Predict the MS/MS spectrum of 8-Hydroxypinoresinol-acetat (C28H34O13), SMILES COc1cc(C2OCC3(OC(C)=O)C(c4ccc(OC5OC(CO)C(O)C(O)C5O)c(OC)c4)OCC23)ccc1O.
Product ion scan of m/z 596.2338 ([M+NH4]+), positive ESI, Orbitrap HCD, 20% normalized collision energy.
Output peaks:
strong (>30%): 233.081 [C13H13O4+] 357.134 [C20H21O6+]
medium (5-30%): 137.060 [C8H9O2+] 151.039 [C8H7O3+] 187.076 [C12H11O2+] 203.071 [C12H11O3+] 205.086 [C12H13O3+] 311.128 [C19H19O4+] 327.123 [C19H19O5+] 339.123 [C20H19O5+]
weak (<5%): 145.050 [C6H9O4+] 153.055 [C8H9O3+] 180.087 189.091 [C12H13O2+] 293.103 [C15H17O6+] 321.113 [C20H17O4+] 329.139 [C19H21O5+]
